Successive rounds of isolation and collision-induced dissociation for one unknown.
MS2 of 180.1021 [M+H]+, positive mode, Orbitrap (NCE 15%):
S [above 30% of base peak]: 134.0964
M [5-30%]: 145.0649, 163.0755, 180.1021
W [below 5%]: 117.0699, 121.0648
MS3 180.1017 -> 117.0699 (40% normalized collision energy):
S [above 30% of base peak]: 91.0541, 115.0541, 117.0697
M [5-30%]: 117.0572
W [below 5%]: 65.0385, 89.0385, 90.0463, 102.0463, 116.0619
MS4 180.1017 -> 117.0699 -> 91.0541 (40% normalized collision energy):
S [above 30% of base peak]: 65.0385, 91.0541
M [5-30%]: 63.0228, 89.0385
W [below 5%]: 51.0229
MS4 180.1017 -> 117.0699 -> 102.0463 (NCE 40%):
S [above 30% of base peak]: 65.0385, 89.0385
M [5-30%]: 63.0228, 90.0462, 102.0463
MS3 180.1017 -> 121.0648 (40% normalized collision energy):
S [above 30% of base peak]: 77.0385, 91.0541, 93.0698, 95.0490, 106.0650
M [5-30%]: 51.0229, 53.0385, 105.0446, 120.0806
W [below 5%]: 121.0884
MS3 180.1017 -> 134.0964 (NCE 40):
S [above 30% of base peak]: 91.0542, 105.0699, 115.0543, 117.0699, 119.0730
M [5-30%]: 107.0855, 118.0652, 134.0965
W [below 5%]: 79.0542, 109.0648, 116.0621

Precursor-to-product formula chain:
C10H14NO2+ -(CH5NO2)-> C9H9+ -(C2H2)-> C7H7+
C10H14NO2+ -(CH5NO2)-> C9H9+ -(CH3)-> C8H6+
C10H14NO2+ -(C2H5NO)-> C8H9O+
C10H14NO2+ -(CH2O2)-> C9H12N+
FORMULA: C10H13NO2
CLASS: Organic acids and derivatives > Carboxylic acids and derivatives
SMILES: Cc1cccc(CC(N)C(=O)O)c1
NAME: 3-Methyl-L-phenylalanine
